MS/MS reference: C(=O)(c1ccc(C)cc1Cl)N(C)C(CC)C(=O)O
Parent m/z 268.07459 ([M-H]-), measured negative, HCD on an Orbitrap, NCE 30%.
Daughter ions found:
Medium [5-30%]: m/z 182.03777 [C9H9ClNO-]; 222.06958 [C12H13ClNO-]
Strong [>30%]: m/z 125.01632 [C7H6Cl-]; 188.10817 [C12H14NO-]; 268.07495 [C13H15ClNO3-]
